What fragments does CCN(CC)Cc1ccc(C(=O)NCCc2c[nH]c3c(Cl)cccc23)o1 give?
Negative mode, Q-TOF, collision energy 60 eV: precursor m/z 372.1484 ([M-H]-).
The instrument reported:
m/z: 94.030, 109.030, 140.052, 150.011, 152.107, 164.027, 176.027
RelativeIntensity: 4, 2, 4, 23, 29, 3, 100
annotation: C5H4NO-, C6H5O2-, C10H6N-, C8H5ClN-, C9H14NO-, C9H7ClN-, C10H7ClN-
Ion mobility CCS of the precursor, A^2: 185.4
